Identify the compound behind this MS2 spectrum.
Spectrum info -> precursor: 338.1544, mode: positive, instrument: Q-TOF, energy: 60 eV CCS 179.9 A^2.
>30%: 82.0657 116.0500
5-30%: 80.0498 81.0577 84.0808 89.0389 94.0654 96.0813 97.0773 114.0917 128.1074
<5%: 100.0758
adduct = [M+H]+
formula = C16H23N3O3S
name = 4-cyano-N-{[(2S,4S)-4-methoxy-1-methylpyrrolidin-2-yl]methyl}-N,3-dimethylbenzene-1-sulfonamide
smiles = COC1CC(CN(C)S(=O)(=O)c2ccc(C#N)c(C)c2)N(C)C1
